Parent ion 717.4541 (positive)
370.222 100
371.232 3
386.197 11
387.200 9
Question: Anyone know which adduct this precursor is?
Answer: [2M+Na]+
Question: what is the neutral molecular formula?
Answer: C18H29N5O2
Question: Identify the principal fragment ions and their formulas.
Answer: 370.222 C18H29N5NaO2+
Question: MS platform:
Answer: Bruker timsTOF Pro 2
Question: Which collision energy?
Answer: 40 eV
Question: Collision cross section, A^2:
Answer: 247.7
